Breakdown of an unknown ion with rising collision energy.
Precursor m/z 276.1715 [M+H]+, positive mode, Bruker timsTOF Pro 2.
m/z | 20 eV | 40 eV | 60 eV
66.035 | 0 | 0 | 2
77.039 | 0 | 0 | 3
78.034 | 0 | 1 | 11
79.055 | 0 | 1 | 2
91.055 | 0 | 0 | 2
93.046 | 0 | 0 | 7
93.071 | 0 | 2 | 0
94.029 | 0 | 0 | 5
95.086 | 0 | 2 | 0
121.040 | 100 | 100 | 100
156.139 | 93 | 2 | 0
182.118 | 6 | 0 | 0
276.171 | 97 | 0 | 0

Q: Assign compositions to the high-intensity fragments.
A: 156.139 C9H18NO+; 121.040 C6H5N2O+; 78.034 C5H4N+
Q: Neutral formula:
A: C15H21N3O2
Q: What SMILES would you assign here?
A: O=C(Nc1cccnc1)N1CCCC1C1CCOCC1
